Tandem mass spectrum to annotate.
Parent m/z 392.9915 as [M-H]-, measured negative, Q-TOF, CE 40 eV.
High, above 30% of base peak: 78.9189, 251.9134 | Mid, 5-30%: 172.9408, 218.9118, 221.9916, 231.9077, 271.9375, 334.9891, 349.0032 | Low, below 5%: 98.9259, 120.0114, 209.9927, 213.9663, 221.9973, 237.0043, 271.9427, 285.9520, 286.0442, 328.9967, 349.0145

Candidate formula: C13H16BrFN2O4S
Tentative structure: O=C(O)CN1CCC(NS(=O)(=O)c2cc(Br)ccc2F)CC1
